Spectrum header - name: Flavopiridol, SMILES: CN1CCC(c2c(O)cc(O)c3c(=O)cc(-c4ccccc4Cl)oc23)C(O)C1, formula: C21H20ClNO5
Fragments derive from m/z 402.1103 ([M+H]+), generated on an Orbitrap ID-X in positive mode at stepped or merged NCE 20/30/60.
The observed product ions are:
strong (>30%): 70.0650 402.1106 341.0577
medium (5-30%): 44.0494 42.0337 114.0913
weak (<5%): 96.0806 138.9942 248.0921 384.1004 222.1130 177.0545
